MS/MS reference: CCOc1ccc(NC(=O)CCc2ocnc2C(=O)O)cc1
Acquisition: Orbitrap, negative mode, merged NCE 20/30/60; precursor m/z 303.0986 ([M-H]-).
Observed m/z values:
41.003 [35] 66.034 [200] 68.050 [91] 69.034 [69] 96.045 [999] 107.037 [120] 134.024 [302] 202.074 [180] 230.069 [40] 231.113 [115] 259.108 [309] 303.098 [74]
